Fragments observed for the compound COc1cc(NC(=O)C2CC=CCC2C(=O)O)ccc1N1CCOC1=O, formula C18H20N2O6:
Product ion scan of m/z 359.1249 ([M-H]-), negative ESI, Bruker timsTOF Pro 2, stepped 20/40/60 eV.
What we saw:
Tall (above 30% of base peak): m/z 151.040 [C8H7O3-] 207.078 [C10H11N2O3-] 315.137 [C17H19N2O4-] 359.126 [C18H19N2O6-]
Medium (5-30%): m/z 107.053 [C7H7O-] 133.041 [C7H5N2O-] 175.052 [C9H7N2O2-] 341.116 [C18H17N2O5-]
CCS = 192.8
